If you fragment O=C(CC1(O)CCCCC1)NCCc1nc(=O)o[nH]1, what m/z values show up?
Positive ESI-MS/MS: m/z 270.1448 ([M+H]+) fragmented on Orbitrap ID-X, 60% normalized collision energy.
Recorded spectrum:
(55.0540 12) / (67.0539 48) / (69.0444 3) / (79.0539 5) / (81.0695 18)
(86.0709 15) / (93.0695 10) / (95.0851 100)
